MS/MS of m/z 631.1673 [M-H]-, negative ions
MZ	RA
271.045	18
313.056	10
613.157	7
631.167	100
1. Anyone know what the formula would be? C30H32O15
2. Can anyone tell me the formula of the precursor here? C30H31O15-
3. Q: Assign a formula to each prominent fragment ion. 613.157 C30H29O14-; 313.056 C13H13O9-; 271.045 C11H11O8-
4. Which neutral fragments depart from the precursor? H2O (water) to 613.157
5. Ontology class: Lipids and lipid-like molecules / Prenol lipids
6. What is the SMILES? CC12CC3(O)OC(O1)C1(COC(=O)c4ccccc4)C3CC21OC1OC(COC(=O)c2cc(O)c(O)c(O)c2)C(O)C(O)C1O
7. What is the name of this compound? galloylpaeoniflorin
8. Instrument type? Orbitrap ID-X
9. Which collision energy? NCE 20%
